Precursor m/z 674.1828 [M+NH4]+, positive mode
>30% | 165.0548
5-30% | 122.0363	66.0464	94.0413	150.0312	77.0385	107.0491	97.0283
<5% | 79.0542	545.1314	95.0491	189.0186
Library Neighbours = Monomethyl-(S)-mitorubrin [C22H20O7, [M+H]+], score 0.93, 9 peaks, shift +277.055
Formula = C30H28N2O15
Fragments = 165.0548 C9H9O3+, 150.0312 C8H6O3+, 122.0363 C7H6O2+, 107.0491 C7H7O+, 94.0413 C6H6O+, 79.0542 C6H7+, 77.0385 C6H5+, 66.0464 C5H6+
Diagnostic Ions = 77.0385 = phenyl
Groups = carboxylic acid, ester, phenol, methoxy, benzene ring, pyrimidine
Smiles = C=C(Oc1cc(C(=O)OCC2OC(n3ccc(=O)[nH]c3=O)C(OC(C)=O)C2OC(=O)c2c(C)cc(O)cc2OC)ccc1O)C(=O)O
Instrument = Orbitrap ID-X, MSn scans merged into one pseudo-MS2
Collision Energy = NCE 15/20/40/60 merged
